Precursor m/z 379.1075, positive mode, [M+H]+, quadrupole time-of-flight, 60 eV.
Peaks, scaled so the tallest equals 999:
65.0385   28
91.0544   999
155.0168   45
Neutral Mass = 378.0998
Candidate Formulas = C16H18N4O5S (+1.1 ppm), C24H14F4 (-7.8 ppm), C12H20ClN6O4P (+8.0 ppm), C8H21Cl2FN10S (-8.0 ppm), C15H10F4N8 (+10.0 ppm); 154 CHNOPSFCl formulas within 10 ppm
Formula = C16H18N4O5S
Fragments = 155.0168 C7H7O2S+, 91.0544 C7H7+
Groups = amide; imide; urea; benzene ring
Smiles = Cc1ccc(S(=O)(=O)n2ccc(C(=O)NCCC(=O)NC(N)=O)c2)cc1
